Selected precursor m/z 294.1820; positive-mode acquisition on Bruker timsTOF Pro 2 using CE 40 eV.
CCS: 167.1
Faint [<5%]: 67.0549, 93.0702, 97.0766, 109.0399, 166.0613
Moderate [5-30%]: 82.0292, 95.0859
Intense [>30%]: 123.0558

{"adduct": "[M+H]+", "formula": "C15H23N3O3", "smiles": "COC(=O)C1CCCCCC1NC(=O)c1cn(C)nc1C"}
